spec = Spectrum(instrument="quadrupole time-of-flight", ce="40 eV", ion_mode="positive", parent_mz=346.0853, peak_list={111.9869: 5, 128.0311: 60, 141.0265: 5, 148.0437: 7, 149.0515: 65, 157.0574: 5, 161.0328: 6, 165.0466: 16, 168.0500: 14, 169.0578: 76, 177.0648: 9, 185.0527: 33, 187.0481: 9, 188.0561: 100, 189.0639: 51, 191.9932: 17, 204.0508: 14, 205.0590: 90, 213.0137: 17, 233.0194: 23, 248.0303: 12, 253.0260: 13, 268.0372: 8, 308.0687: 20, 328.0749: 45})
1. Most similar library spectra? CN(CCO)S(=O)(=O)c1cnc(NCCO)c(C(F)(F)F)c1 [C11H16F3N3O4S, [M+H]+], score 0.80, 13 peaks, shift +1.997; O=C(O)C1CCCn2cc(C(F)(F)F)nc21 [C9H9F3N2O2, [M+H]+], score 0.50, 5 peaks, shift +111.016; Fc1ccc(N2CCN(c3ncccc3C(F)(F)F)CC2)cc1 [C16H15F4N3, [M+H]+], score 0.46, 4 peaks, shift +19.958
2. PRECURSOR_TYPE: [M+H]+
3. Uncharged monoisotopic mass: 345.0770
4. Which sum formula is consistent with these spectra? C11H15F4N3O3S
5. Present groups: alcohol; sulfonamide; pyridine; trifluoromethyl
6. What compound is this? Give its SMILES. c1(NCCO)ncc(S(=O)(=O)NCCCF)cc1C(F)(F)F
